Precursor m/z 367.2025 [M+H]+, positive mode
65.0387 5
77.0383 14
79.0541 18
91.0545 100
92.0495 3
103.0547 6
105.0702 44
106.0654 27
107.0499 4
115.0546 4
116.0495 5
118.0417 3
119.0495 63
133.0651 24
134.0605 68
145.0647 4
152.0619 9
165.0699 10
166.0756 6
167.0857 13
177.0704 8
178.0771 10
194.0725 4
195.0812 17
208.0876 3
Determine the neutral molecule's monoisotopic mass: 366.1943. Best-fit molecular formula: C22H26N2O3. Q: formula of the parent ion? C22H27N2O3+. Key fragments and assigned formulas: 134.0605 C8H8NO+, 133.0651 C9H9O+, 119.0495 C8H7O+, 106.0654 C7H8N+, 105.0702 C8H9+, 91.0545 C7H7+, 79.0541 C6H7+, 77.0383 C6H5+. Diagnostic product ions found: 91.0545 = benzyl/tropylium, 77.0383 = phenyl. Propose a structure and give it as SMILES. CCC(C)NC(=O)c1cccc(CNC(=O)C2COc3ccccc3C2)c1. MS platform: Bruker timsTOF Pro 2. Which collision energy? 60 eV. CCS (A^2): 186.7.
